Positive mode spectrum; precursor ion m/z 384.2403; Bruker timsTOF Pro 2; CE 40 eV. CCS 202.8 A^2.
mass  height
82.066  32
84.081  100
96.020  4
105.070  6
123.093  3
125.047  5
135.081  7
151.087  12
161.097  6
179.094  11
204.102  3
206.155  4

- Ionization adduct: [M+H]+
- Composition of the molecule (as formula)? C21H29N5O2
- Top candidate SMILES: C1CN(C(=O)c2cn(C3CCNCC3)nn2)CCC1Oc1cc(C)ccc1C
